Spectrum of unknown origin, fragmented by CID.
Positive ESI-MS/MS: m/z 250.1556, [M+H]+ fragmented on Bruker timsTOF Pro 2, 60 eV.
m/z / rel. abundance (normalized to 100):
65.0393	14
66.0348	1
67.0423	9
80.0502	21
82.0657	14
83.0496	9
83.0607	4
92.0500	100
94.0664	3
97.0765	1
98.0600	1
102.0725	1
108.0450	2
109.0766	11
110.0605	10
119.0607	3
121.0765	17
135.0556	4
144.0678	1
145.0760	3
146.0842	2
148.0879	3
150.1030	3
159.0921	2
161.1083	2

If [M+H]+ is correct, the neutral compound is 250.1556 - 1.0073 = 249.1483 Da.
For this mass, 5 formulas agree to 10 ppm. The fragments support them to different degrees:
C10H20FN3O3 -2.2 ppm, 18%
C13H19N3O2 +2.4 ppm, 98%
C11H24NO3P -4.2 ppm, 14%
C8H20ClN7 +5.8 ppm, 14%
Preferred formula C13H19N3O2 -- +2.4 ppm, RDBE 6, strongest fragment support.
Here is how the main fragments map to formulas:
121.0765 C7H9N2+, loss of C6H11NO2
110.0605 C6H8NO+, loss of C7H12N2O
109.0766 C6H9N2+, loss of C7H11NO2
92.0500 C6H6N+, loss of C7H14N2O2
83.0496 C5H7O+, loss of C8H13N3O
82.0657 C5H8N+, loss of C8H12N2O2
80.0502 C5H6N+, loss of C8H14N2O2
67.0423 C4H5N+, loss of C9H15N2O2
65.0393 C5H5+, loss of C8H15N3O2
Each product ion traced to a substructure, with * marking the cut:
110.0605 *CC1(C(*)=O)CCNC1
109.0766 *Nc1cccc(C)n1
92.0500 *c1cccc(C)n1
82.0657 *CC1(*)CCNC1
What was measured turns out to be COCC1(C(=O)Nc2cccc(C)n2)CCNC1, i.e. C13H19N3O2.
